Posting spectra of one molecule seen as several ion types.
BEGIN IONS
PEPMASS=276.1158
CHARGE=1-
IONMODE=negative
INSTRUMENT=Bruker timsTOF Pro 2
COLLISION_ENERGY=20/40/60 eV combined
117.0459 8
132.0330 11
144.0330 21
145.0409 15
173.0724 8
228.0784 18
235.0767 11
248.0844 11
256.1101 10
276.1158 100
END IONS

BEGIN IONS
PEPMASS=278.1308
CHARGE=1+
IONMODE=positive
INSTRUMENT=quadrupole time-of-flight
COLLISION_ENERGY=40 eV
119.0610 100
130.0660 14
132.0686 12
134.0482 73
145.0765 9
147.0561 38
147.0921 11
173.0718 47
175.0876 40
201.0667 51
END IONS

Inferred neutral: 277.1231 from 276.1158 as [M-H]-; 277.1235 from 278.1308 as [M+H]+
- Which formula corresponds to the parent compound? C14H16FN3O2
- Assign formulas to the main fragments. from the [M+H]+ precursor, 201.0667 C11H9N2O2+, 147.0921 C9H11N2+, 145.0765 C9H9N2+, 132.0686 C8H8N2+
- Connectivity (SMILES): O=C(NCCCF)c1ccc2[nH]c(=O)n(C3CC3)c2c1
